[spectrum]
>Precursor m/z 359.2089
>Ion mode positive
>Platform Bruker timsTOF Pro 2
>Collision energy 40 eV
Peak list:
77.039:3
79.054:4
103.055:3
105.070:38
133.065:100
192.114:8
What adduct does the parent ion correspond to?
[M+H]+
Mass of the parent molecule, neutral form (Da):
358.2005
What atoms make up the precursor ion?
C19H27N4O3+
Note: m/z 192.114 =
C10H14N3O+
What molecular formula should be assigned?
C19H26N4O3
Ring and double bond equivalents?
9
functional_groups:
amide; alcohol; benzene ring
Proposed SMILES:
Cc1cc(C)cc(C(=O)NCC2CC(c3nn(C)c(=O)n3C)CC2O)c1
